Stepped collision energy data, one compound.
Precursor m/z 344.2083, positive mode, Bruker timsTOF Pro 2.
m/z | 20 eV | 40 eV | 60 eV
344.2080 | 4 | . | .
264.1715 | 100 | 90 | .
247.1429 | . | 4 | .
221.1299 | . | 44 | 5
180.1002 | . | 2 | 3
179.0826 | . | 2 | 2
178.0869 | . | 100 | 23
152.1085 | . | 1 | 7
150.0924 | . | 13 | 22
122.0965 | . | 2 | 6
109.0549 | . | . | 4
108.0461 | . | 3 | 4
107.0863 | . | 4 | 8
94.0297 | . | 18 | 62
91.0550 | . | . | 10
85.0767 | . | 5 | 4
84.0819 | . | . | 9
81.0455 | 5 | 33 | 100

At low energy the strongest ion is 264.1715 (C14H22N3O2+), but at high energy 81.0455 (C4H5N2+) outgrows it.
{"adduct": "[M+H]+", "formula": "C18H25N5O2", "smiles": "CC(C)Cc1cc(C(=O)N2CCN(Cc3cn[nH]c3)CC2)cc(O)n1"}
